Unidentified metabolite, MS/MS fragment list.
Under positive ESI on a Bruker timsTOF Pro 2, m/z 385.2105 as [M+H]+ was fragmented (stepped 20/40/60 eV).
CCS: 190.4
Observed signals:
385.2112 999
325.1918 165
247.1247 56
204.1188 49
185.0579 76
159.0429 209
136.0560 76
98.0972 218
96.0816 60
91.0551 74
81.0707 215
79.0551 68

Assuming [M+H]+, what neutral mass results? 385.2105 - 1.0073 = 384.2032 Da.
Formula: C20H27F3N2O2, +2.0 ppm, RDBE 7 (one of 65 candidates at 10 ppm).
Working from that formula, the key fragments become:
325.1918 C20H25N2O2+, loss of F3H3
185.0579 C10H8F3+, loss of C10H20N2O2
98.0972 C6H12N+, loss of C14H16F3NO2
96.0816 C6H10N+, loss of C14H18F3NO2
81.0707 C6H9+, loss of C14H19F3N2O2
Taken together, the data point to O=C(NCC1(c2cccc(C(F)(F)F)c2)CCCC1)NC1CCC(O)CC1 (C20H27F3N2O2).
